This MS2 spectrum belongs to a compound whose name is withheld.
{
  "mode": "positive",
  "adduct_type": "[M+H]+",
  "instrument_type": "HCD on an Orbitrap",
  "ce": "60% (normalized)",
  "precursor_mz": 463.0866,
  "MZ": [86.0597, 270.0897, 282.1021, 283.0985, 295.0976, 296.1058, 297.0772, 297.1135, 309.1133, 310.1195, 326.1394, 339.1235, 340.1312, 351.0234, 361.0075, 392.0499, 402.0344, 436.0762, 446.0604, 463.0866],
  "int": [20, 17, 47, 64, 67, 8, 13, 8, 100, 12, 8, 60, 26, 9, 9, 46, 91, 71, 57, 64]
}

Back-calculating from [M+H]+, 463.0866 - 1.0073 yields a neutral mass of 462.0793 Da.
The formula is C22H19BrN6O (-2.3 ppm, RDBE 16).
Peak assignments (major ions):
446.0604 C22H17BrN5O+, loss of ammonia (H3N)
402.0344 C20H13BrN5+, loss of C2H7NO
392.0499 C19H15BrN5+, loss of C3H5NO
361.0075 C18H10BrN4+, loss of C4H10N2O
283.0985 C18H11N4+, loss of C4H9BrN2O
86.0597 C4H8NO+, loss of C18H12BrN5
Chemical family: Pyridines and derivatives / Bipyridines and oligopyridines
With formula C22H19BrN6O, the structure that explains the spectrum is Nc1ncnc2nc(-c3ccc(N4CCOCC4)nc3)cc(-c3cccc(Br)c3)c12.
